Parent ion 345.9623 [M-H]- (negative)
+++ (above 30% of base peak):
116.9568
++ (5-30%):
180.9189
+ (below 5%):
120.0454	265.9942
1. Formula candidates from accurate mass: C12H10ClNO5S2 (+2.0 ppm), C9H3ClFN5O7 (-2.7 ppm), C9H8ClF2NO7S (+5.1 ppm), C11H2F4N3O4P (-6.7 ppm), C12H7ClFNO6S (+8.4 ppm); 93 CHNOPSFCl formulas within 10 ppm
2. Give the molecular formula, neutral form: C12H10ClNO5S2
3. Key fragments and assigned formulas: 180.9189 C4H2ClO2S2-; 116.9568 C4H2ClS-
4. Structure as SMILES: O=C(O)C(NS(=O)(=O)c1sccc1Cl)c1ccc(O)cc1
5. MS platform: Bruker timsTOF Pro 2
6. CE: 20/40/60 eV combined
7. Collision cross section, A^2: 166.3
